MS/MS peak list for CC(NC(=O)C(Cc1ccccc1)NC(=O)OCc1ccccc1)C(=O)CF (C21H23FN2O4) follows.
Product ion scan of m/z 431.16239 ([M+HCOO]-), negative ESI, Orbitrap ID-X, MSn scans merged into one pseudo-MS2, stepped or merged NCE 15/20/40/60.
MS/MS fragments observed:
* 41.99829 527
* 81.02188 32
* 97.00415 61
* 116.05038 78
* 123.03238 160
* 124.02761 36
* 166.03814 48
* 186.04419 36
* 215.08186 37
* 257.09223 110
* 277.09827 1000
